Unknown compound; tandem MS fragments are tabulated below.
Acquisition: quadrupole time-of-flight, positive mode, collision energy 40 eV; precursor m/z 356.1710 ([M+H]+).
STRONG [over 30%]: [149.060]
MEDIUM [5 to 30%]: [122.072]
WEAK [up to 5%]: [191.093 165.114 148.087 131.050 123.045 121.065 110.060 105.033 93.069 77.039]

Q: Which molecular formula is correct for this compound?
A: C18H21N5O3
Q: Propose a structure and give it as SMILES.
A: O=C(NCc1ccc2c(c1)OCCO2)N1CCN(c2ncccn2)CC1
Q: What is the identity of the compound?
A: N-[(2,3-dihydro-1,4-benzodioxin-6-yl)methyl]-4-(pyrimidin-2-yl)piperazine-1-carboxamide
